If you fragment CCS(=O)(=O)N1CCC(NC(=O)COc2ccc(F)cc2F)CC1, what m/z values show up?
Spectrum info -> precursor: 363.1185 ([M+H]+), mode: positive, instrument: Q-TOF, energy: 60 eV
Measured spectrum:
BEGIN PEAKS
80.050 / 3 [C5H6N+]
82.066 / 24 [C5H8N+]
84.081 / 100 [C5H10N+]
95.030 / 12
95.073 / 2 [C6H9N+]
110.017 / 3
112.112 / 4
113.020 / 16 [C6H3F2+]
115.036 / 19 [C6H5F2+]
122.028 / 4 [C3H8NO2S+]
141.026 / 4
143.031 / 20 [C7H5F2O+]
END PEAKS
Collision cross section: 178.5
